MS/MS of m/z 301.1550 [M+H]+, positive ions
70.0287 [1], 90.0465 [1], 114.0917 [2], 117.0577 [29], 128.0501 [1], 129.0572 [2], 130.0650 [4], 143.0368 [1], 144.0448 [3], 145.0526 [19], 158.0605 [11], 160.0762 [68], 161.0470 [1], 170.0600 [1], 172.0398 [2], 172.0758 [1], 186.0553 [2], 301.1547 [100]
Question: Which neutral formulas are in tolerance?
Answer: C17H20N2O3 (+1.1 ppm), C12H23F3N2OS (-2.0 ppm), C14H21FN2O4 (-2.7 ppm); 32 CHNOPSFCl formulas within 10 ppm
Question: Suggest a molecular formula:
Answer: C17H20N2O3
Question: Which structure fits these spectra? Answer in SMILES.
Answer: C1COCCN(C(=O)c2c(OC)cnc3ccccc23)C1C
Question: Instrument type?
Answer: Bruker timsTOF Pro 2
Question: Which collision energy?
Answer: 20/40/60 eV combined
Question: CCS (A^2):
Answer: 168.0
